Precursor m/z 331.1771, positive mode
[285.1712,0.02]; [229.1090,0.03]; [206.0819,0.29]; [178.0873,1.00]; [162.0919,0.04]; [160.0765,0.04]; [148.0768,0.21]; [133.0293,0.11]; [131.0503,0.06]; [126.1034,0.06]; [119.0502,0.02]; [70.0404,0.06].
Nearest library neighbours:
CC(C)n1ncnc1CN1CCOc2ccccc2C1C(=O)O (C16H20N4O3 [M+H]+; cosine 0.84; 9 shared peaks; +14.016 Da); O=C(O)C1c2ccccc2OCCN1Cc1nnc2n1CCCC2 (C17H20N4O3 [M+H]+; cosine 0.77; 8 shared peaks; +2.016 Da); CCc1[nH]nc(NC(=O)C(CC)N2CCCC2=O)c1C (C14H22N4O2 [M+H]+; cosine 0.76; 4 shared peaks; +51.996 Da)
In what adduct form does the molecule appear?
[M+H]+
Formula:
C17H22N4O3
Detected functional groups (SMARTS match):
carboxylic acid; tertiary amine; benzene ring
Elucidated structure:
CC(C)Cn1ncnc1CN1CCOc2ccccc2C1C(=O)O
Identified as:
4-{[1-(2-methylpropyl)-1H-1,2,4-triazol-5-yl]methyl}-2,3,4,5-tetrahydro-1,4-benzoxazepine-5-carboxylic acid
Instrument:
Bruker timsTOF Pro 2
Energy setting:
40 eV
CCS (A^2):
175.7
